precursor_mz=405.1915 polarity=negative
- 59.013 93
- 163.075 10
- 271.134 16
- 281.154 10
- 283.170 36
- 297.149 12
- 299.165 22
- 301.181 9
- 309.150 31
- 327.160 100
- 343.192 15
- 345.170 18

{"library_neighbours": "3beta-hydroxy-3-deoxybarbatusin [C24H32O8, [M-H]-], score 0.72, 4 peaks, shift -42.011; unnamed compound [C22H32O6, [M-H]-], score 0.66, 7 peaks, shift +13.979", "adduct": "[M-H]-", "neutral_mass": "406.1992", "candidate_formulas": "C22H30O7 (-0.9 ppm), C14H32ClFN4O6 (-1.6 ppm), C21H25F3N4O (+1.8 ppm), C20H36Cl2N2S (+2.8 ppm), C21H28F2N4S (-3.7 ppm); 50 CHNOPSFCl formulas within 5 ppm", "formula": "C22H30O7", "precursor_ion": "C22H29O7-", "diagnostic_ions": "59.013 = acetate or sugar cross-ring ion", "rdbe": "8", "np_class": "Terpenoids; Diterpenoids; Kaurane and Phyllocladane diterpenoids", "smiles": "C=C1C(=O)C23C(O)C1CCC2C12COC3(O)C(O)C1C(C)(C)CCC2OC(C)=O", "name": "Lasiokaurin", "reported_from": "Isodon longitubus, Isodon rugosus and others", "instrument": "Orbitrap ID-X", "collision_energy": "30% (normalized)"}
